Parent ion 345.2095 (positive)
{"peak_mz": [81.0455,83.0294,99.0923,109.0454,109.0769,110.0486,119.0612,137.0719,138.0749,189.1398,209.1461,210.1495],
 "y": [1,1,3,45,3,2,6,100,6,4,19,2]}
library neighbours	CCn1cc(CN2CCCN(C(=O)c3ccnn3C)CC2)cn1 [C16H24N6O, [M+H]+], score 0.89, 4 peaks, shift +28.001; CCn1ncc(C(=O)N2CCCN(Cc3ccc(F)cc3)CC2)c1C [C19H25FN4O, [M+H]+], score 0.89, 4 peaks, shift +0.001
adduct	[M+H]+
neutral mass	344.2012
candidate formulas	C19H25FN4O (+2.9 ppm), C14H25F5N4 (+6.6 ppm), C10H29ClN8O3 (-8.4 ppm), C12H30FN4O4P (+9.7 ppm); 30 CHNOPSFCl formulas within 10 ppm
formula	C19H25FN4O
fragments	209.1461 C12H18FN2+; 137.0719 C7H9N2O+; 109.0454 C7H6F+
diagnostic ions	109.0454 = fluorobenzyl
groups	amide, tertiary amine, benzene ring, pyrazole, aryl fluoride
smiles	CCCc1[nH]ncc1C(=O)N1CCCN(Cc2ccc(F)cc2)CC1
instrument	Bruker timsTOF Pro 2
collision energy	40 eV
ccs	180.9
